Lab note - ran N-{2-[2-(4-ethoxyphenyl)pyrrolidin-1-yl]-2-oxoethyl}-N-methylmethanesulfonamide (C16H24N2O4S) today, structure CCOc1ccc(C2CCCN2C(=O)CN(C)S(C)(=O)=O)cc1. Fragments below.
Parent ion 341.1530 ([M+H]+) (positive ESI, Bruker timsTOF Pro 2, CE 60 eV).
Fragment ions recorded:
BIG PEAKS (> 30 %): 107.0495; 91.0547; 132.0573; 122.0275; 147.0812. MID-SIZE PEAKS (5–30 %): 119.0861; 128.0620; 131.0494.
